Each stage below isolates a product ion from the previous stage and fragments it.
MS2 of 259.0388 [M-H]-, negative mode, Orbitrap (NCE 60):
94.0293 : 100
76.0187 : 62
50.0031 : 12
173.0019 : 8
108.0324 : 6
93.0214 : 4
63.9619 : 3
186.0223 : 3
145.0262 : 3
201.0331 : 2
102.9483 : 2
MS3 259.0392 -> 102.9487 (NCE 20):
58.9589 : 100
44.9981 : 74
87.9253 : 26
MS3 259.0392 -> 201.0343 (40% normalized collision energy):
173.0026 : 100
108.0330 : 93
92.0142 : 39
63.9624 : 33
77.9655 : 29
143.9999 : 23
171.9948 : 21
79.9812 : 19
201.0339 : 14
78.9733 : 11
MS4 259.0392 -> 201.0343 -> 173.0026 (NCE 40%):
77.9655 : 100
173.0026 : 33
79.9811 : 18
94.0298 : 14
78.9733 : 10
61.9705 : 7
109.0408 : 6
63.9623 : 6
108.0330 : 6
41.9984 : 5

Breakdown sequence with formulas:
C9H11N2O5S- -(C2H2O2)-> C7H9N2O3S- -(C2H4)-> C5H5N2O3S-
- Molecular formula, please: C9H12N2O5S
- Putative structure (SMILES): C(C)Oc1ccc(S(=O)(=O)NCC(=O)O)cn1
